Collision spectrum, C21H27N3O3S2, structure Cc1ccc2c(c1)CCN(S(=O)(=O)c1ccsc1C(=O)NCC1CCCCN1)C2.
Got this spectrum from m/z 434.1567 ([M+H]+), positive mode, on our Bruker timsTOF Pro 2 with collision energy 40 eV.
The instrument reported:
large	98.0975, 287.0529, 417.1321
medium	81.0711, 146.0972, 208.0804, 269.0428, 272.0419, 292.0466, 320.0422, 416.1474, 434.1587
small	84.0820, 141.1031, 148.1129, 174.9526, 207.0963, 256.0797, 270.0312
CCS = 197.2
